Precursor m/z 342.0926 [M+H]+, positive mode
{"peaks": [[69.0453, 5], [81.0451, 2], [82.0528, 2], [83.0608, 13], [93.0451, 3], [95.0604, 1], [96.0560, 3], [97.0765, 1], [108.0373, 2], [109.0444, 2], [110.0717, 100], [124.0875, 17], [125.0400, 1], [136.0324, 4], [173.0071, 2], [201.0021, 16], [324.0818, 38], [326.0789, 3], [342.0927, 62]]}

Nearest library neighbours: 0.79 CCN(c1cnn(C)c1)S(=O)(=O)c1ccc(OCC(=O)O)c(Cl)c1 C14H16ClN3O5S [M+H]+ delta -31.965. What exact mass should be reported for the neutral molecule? 341.0846. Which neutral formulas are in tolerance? C14H16FN3O4S (+2.3 ppm), C11H14F3N3O6 (+5.4 ppm), C13H15F4NO5 (-9.7 ppm), C10H18ClFN5O3P (+9.8 ppm); 86 CHNOPSFCl formulas within 10 ppm. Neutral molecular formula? C14H16FN3O4S. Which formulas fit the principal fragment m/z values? 324.0818 C14H15FN3O3S+; 201.0021 C8H6FO3S+; 110.0717 C5H8N3+; 83.0608 C4H7N2+; 69.0453 C3H5N2+. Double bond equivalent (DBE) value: 8. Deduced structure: CCN(c1cnn(C)c1)S(=O)(=O)c1cc(F)c(C)c(C(=O)O)c1. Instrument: Bruker timsTOF Pro 2. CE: stepped 20/40/60 eV. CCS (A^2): 175.6.
